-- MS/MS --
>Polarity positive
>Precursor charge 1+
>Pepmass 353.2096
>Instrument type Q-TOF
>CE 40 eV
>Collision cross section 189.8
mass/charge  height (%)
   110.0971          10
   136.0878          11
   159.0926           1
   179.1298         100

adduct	[M+H]+
formula	C19H24N6O
name	1-{[3-(4-ethylphenyl)-1,2,4-oxadiazol-5-yl]methyl}-3-[(1H-1,2,4-triazol-1-yl)methyl]piperidine
smiles	CCc1ccc(-c2noc(CN3CCCC(Cn4cncn4)C3)n2)cc1
